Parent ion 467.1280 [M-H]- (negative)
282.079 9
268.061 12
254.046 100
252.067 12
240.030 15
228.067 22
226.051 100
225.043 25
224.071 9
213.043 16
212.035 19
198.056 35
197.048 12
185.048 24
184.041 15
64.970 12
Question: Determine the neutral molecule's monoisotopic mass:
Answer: 468.1355
Question: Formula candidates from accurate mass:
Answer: C24H24N2O6S (-0.5 ppm), C13H29FN4O9S2 (-1.5 ppm), C14H25N6O10P (-3.6 ppm), C14H27F3N4O6S2 (+6.1 ppm); 354 CHNOPSFCl formulas within 10 ppm
Question: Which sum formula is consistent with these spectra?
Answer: C24H24N2O6S
Question: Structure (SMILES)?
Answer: COc1ccc(C(=O)Nc2ccc3c(c2)OCCO3)cc1S(=O)(=O)N(C)Cc1ccccc1
Question: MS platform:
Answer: Bruker timsTOF Pro 2
Question: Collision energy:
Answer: 60 eV
Question: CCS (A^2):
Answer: 219.9
